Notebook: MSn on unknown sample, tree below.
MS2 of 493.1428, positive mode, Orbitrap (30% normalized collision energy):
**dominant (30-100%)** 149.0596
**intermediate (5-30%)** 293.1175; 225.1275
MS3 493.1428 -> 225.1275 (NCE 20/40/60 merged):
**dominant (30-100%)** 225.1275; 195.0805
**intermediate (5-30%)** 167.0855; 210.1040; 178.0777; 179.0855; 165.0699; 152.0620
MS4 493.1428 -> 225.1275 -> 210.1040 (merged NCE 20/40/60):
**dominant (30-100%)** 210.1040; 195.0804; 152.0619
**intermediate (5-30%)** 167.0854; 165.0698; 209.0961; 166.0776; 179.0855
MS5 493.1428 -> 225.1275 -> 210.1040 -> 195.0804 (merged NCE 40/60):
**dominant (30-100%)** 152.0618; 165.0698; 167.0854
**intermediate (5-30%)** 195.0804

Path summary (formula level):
C26H25N2O6S+ -(C10H8N2O5S)-> C16H17O+ -(CH3)-> C15H14O+ -(CH3)-> C14H11O+
1. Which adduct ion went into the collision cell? [M+H]+
2. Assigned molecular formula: C26H24N2O6S
3. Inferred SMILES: COC(=O)c1sc(N2C(=O)C(=O)C(=C(O)c3ccc(OC)c(C)c3)C2c2ccc(C)cc2)nc1C
